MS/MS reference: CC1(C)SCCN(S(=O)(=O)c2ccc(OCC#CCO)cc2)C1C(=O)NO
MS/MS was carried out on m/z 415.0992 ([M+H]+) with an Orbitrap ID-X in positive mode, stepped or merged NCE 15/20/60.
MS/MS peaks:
- MAJOR (above 30% of base peak): 354.083 [C16H20NO4S2+]; 129.060 [C6H11NS+]; 119.085 [C9H11+]
- MODERATE (5-30%): 156.995 [C6H5O3S+]; 144.057 [C10H8O+]; 128.053 [C6H10NS+]; 115.054 [C9H7+]; 114.037 [C5H8NS+]; 109.028; 107.085; 105.070 [C8H9+]; 103.054 [C8H7+]; 96.080; 91.054 [C7H7+]; 79.054 [C6H7+]
- MINOR (below 5%): 135.080 [C9H11O+]; 130.068 [C6H12NS+]; 121.039; 111.044; 69.033 [C4H5O+]
